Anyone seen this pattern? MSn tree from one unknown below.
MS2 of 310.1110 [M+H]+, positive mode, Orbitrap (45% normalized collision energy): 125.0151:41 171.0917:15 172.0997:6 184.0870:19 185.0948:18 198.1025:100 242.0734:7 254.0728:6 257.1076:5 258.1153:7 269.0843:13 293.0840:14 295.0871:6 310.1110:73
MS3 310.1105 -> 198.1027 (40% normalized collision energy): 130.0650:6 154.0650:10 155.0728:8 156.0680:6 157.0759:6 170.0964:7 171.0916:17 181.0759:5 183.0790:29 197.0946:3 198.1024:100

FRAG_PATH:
C18H17ClN3+ -(C6H5Cl)-> C12H12N3+
Elemental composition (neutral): C18H16ClN3. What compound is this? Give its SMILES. Cc1cc2n(n1)C(c1ccc(Cl)cc1)Nc1c(C)cccc1-2.
